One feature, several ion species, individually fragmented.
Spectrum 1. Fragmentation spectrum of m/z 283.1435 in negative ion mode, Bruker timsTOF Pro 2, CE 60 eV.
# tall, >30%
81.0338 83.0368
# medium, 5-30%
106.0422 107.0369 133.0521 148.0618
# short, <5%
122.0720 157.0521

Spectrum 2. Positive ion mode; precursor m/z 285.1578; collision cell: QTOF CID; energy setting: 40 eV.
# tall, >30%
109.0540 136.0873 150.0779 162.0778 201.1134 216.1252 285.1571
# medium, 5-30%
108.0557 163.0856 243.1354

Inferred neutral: 284.1508 from 283.1435 as [M-H]-, 284.1505 from 285.1578 as [M+H]+
Question: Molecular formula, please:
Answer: C13H16N8
Question: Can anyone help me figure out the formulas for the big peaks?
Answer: from the [M-H]- precursor, 148.0618 C6H6N5-; 133.0521 C6H5N4-; 107.0369 C4H3N4-; 106.0422 C5H4N3-; 81.0338 C3H3N3-
Question: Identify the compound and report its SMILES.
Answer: Cc1cc(N2CCCC(c3nnc[nH]3)C2)n2ncnc2n1
